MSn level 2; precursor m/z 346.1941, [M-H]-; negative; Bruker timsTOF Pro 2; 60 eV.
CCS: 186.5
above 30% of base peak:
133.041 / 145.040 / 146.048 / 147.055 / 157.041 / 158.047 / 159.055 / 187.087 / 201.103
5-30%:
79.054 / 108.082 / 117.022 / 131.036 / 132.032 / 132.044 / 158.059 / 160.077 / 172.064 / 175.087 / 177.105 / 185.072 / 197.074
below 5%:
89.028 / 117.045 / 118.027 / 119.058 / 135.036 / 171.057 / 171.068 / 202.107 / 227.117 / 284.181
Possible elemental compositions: C19H26FN3O2 (+1.4 ppm), C11H25N9O4 (-4.5 ppm), C14H29N5O3S (+6.5 ppm), C17H25F4N3 (+8.4 ppm), C15H22FN9 (+9.1 ppm); 28 CHNOPSFCl formulas within 10 ppm
Assigned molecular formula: C19H26FN3O2
Fragment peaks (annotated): 201.103 C12H13N2O-; 187.087 C11H11N2O-; 159.055 C9H7N2O-; 158.047 C9H6N2O-; 157.041 C9H5N2O-; 147.055 C8H7N2O-; 146.048 C8H6N2O-; 133.041 C7H5N2O-
Which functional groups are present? amide; aniline nitrogen; benzene ring; piperidine; pyrrolidine; aryl fluoride
Structure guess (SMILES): CC(=O)N1CCCCC1CC(=O)Nc1c(F)cccc1N1CCCC1
Proposed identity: 2-(1-acetylpiperidin-2-yl)-N-[2-fluoro-6-(pyrrolidin-1-yl)phenyl]acetamide
